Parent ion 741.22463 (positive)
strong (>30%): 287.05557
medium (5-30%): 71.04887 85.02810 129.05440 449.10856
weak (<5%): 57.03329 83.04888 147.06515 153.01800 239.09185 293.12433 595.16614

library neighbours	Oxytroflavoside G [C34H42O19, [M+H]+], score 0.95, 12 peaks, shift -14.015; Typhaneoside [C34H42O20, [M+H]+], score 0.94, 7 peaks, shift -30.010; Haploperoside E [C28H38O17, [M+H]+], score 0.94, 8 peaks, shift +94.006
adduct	[M+H]+
neutral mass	740.2164
formula	C33H40O19
groups	phenol; alcohol; glycoside; benzene ring
smiles	C1(OC2OC(C)C(O)C(O)C2O)C(Oc2c(-c3ccc(O)cc3)oc3cc(O)cc(O)c3c2=O)OC(COC2OC(C)C(O)C(O)C2O)C(O)C1O
name	Clitorin
reported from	Lysimachia nummularia, Lysimachia fortunei, Lysimachia christinae, Ginkgo biloba, among others
instrument	Orbitrap ID-X
collision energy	merged NCE 15/20/60
